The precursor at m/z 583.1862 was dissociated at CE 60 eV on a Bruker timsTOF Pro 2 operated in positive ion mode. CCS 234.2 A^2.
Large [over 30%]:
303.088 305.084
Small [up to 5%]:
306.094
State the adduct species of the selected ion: [2M+Na]+. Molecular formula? C14H17ClN2O2.
